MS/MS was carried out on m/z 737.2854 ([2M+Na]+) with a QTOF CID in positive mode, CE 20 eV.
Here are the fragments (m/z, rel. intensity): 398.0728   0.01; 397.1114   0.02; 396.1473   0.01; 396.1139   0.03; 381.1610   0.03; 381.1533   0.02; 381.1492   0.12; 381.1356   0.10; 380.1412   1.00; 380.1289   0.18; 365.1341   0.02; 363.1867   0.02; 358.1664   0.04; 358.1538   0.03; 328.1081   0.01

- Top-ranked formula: C19H20FN3O3
